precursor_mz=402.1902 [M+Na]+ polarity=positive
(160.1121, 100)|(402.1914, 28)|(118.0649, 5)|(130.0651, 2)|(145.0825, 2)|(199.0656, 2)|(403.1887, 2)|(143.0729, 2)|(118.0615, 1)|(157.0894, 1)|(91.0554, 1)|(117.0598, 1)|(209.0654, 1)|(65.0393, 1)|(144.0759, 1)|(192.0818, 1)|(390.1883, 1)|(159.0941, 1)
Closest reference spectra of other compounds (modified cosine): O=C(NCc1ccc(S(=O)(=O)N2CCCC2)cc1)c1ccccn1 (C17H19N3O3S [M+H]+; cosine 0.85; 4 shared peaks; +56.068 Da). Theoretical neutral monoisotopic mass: 379.2008. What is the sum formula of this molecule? C21H25N5O2. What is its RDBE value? 12. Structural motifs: amide; aniline nitrogen; benzene ring; pyrrolidine; pyrazole. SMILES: Cc1cnn(Cc2cc(C(=O)N(C)Cc3ccccc3N3CCCC3)no2)c1. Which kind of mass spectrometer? Bruker timsTOF Pro 2. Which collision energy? stepped 20/40/60 eV. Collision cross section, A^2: 202.4.
